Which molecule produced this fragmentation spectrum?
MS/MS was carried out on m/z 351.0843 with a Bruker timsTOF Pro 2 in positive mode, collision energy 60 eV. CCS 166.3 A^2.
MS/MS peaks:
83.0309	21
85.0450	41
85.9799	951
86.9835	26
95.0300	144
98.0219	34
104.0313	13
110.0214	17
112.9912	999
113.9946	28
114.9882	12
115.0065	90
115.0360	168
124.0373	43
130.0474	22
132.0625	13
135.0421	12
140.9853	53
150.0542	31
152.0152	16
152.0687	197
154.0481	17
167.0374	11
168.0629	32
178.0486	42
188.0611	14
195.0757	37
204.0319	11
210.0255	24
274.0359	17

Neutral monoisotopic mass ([M+H]+): 351.0843 - 1.0073 = 350.0770 Da
Elemental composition C13H14ClF3N4O2 (+3.7 ppm, RDBE 7), picked from 124 formulas within 10 ppm.
Here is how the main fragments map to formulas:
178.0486 C7H7F3NO+, loss of C6H8ClN3O
168.0629 C6H9F3NO+, loss of C7H6ClN3O
152.0687 C6H9F3N+, loss of C7H6ClN3O2
150.0542 C8H8NO2+, loss of C5H7ClF3N3
140.9853 C5H2ClN2O+, loss of C8H13F3N2O
124.0373 C4H5F3N+, loss of C9H10ClN3O2
98.0219 C2H3F3N+, loss of C11H12ClN3O2
Proposed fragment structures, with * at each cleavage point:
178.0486 *C(=O)N1CC(*)CCC1C(F)(F)F
152.0687 *C1CCC(C(F)(F)F)N(*)C1
140.9853 *C(=O)c1ncncc1Cl
The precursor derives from N-[1-(5-chloropyrimidine-4-carbonyl)-6-(trifluoromethyl)piperidin-3-yl]acetamide (C13H14ClF3N4O2), SMILES N1(C(=O)c2ncncc2Cl)CC(NC(C)=O)CCC1C(F)(F)F.
